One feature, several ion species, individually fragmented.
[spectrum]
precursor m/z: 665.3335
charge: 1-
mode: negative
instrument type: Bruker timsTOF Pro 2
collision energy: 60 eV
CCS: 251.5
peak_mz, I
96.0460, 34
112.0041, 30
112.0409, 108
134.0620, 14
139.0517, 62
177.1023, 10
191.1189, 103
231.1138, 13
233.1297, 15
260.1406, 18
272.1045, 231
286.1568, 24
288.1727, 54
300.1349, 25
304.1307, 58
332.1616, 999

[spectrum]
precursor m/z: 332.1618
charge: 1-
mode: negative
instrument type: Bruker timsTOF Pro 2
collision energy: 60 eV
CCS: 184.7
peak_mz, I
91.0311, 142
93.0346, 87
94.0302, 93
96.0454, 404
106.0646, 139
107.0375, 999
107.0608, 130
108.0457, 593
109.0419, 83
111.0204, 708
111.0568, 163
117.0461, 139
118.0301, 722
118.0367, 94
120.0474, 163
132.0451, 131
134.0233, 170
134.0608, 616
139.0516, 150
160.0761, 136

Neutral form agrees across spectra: 333.1704 from 665.3335 as [2M-H]-; 333.1691 from 332.1618 as [M-H]-.
- Elemental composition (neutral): C17H23N3O4
- Major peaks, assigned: from the [2M-H]- precursor, 332.1616 C17H22N3O4-; 272.1045 C14H14N3O3-; 191.1189 C11H15N2O-; 139.0517 C6H7N2O2-; 112.0409 C5H6NO2-
- Suggested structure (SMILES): COc1ccccc1N1CCN(C(=O)C2CCC(C(=O)O)N2)CC1
